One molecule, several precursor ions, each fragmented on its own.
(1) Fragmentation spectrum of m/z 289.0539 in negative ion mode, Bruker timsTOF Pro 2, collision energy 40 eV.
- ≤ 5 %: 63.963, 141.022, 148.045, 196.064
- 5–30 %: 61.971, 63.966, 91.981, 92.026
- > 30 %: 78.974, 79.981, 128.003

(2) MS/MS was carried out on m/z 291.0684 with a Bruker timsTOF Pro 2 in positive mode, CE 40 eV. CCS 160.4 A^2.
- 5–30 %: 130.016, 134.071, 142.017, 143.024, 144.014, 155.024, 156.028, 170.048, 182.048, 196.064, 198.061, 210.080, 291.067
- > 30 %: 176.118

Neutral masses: 290.0612 from 289.0539 as [M-H]-; 290.0611 from 291.0684 as [M+H]+.
FORMULA: C10H15ClN4O2S
FRAGMENTS: from the [M+H]+ precursor, 196.064 C9H11ClN3+, 176.118 C10H14N3+, 170.048 C7H9ClN3+, 142.017 C5H5ClN3+, 134.071 C7H8N3+
SMILES: CC1CN(c2ncncc2Cl)CC1CS(N)(=O)=O
